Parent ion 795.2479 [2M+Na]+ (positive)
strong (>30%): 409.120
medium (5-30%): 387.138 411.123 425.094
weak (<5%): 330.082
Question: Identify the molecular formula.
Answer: C20H22N2O4S
Question: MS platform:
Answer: Bruker timsTOF Pro 2
Question: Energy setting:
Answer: 40 eV
Question: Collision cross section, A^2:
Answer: 262.5
